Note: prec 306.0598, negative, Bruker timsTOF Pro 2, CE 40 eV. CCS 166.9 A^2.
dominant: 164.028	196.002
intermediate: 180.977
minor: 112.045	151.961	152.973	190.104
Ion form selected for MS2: [M-H]-
Formula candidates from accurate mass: C11H13N7S2 (-1.0 ppm), C7H13ClF3N5O3 (+3.8 ppm), C8H14FN7OS2 (-4.7 ppm), C10H17F4NOS2 (-5.5 ppm); 61 CHNOPSFCl formulas within 10 ppm
Empirical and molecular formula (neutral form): C11H13N7S2
Calculated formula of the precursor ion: C11H12N7S2-
Compute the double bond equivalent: 9
Substance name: 5-(3-{[4-methyl-5-(thiophen-2-yl)-4H-1,2,4-triazol-3-yl]sulfanyl}propyl)-1H-1,2,3,4-tetrazole
What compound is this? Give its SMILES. Cn1c(SCCCc2nnn[nH]2)nnc1-c1cccs1
